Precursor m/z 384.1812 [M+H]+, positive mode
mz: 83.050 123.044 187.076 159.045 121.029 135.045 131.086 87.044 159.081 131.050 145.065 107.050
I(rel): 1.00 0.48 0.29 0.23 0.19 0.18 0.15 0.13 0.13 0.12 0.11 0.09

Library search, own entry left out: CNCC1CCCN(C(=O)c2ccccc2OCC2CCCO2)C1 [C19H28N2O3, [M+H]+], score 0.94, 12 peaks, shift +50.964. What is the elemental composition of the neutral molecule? C22H25NO5. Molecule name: N-[(2,3-dihydro-1,4-benzodioxin-2-yl)methyl]-N-methyl-2-[(oxolan-2-yl)methoxy]benzamide. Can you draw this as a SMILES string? CN(CC1COc2ccccc2O1)C(=O)c1ccccc1OCC1CCCO1. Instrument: Bruker timsTOF Pro 2. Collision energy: 40 eV. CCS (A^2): 184.5.
